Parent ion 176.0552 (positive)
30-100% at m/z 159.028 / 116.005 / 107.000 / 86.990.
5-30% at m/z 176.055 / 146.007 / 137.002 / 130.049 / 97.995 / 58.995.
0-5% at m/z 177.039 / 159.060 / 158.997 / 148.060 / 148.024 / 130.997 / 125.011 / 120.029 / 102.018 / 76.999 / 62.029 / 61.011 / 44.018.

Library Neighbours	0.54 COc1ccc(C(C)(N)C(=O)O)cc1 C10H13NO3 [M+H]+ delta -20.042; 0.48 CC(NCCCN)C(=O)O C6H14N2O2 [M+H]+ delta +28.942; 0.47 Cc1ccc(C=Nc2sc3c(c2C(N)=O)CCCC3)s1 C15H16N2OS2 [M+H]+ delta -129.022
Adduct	[M+H-H2O]+
Formula	C5H12BNO4S
Fragments	159.028 C5H8BO3S+, 130.049 C4H9BNOS+, 86.990 C3H3OS+, 58.995 C2H3S+
Class	Carboxylic acids and derivatives / Amino acids, peptides, and analogues
Groups	carboxylic acid; primary amine; thioether
Smiles	NC(CSCCB(O)O)C(=O)O
Name	S-(2-boronoethyl)-L-cysteine
Instrument	Orbitrap ID-X
Collision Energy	NCE 15%
